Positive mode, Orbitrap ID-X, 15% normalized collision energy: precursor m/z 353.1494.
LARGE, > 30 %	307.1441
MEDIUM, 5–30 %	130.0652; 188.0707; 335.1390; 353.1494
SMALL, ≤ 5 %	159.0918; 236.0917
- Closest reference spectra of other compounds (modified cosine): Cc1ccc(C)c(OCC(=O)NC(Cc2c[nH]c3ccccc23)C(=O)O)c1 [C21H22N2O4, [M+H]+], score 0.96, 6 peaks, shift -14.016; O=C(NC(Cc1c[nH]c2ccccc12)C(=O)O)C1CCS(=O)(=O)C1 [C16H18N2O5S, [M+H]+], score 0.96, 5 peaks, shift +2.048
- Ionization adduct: [M+H]+
- Monoisotopic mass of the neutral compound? 352.1423
- Possible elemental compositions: C18H22F2N2OS (+0.1 ppm), C20H20N2O4 (-0.5 ppm), C10H18F2N8O4 (+0.6 ppm), C14H21N6O3P (+2.4 ppm); 37 CHNOPSFCl formulas within 5 ppm
- Write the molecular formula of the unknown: C20H20N2O4
- The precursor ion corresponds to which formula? C20H21N2O4+
- Identify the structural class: Organic acids and derivatives > Carboxylic acids and derivatives > Amino acids, peptides, and analogues
- Which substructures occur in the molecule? carboxylic acid; amide; benzene ring; indole
- Write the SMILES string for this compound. Cc1ccccc1OCC(=O)NC(Cc1c[nH]c2ccccc12)C(=O)O
- Compound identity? 3-indol-3-yl-2-[2-(2-methylphenoxy)acetylamino]propanoic acid
